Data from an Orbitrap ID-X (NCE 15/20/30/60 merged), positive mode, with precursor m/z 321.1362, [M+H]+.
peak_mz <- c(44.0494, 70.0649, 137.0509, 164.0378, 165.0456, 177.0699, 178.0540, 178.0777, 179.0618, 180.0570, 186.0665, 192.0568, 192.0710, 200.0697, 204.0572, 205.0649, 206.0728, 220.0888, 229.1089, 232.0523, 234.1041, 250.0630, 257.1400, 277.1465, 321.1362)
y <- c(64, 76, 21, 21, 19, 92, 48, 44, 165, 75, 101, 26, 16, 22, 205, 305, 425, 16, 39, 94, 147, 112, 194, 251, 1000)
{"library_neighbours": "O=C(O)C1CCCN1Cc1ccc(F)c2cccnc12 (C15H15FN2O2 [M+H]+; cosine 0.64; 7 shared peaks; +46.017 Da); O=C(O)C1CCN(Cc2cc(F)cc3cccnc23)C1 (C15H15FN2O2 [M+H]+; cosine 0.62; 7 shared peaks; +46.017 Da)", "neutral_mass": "320.1285", "formula": "C15H17FN4O3", "precursor_ion": "C15H18FN4O3+", "class": "Diazanaphthalenes / Naphthyridines", "smiles": "C(C)n1cc(C(=O)O)c(=O)c2cc(F)c(N3CCNCC3)nc21", "name": "enoxacin"}
